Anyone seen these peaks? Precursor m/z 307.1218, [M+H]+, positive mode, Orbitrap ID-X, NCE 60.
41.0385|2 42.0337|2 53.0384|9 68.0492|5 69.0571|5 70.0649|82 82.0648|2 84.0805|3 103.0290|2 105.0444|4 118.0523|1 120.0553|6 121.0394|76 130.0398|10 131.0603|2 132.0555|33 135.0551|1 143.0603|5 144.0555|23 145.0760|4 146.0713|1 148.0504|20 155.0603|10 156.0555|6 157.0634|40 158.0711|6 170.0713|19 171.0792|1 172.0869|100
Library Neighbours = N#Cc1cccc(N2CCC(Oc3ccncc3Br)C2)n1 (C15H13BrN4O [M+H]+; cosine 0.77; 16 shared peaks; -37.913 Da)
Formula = C14H18N4O2S
Name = N-[1-(5-cyanopyridin-2-yl)pyrrolidin-3-yl]-N-methylcyclopropanesulfonamide
Smiles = C1(N(C)S(=O)(=O)C2CC2)CCN(c2ccc(C#N)cn2)C1
